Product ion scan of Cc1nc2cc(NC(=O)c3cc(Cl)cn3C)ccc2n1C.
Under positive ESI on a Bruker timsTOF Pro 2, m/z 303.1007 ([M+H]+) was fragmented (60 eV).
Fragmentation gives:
strong (>30%): 145.065 146.073 147.056 173.059 188.082 [C10H10N3O+]
medium (5-30%): 104.038 [C6H4N2+] 119.037 172.051 [C9H6N3O+]
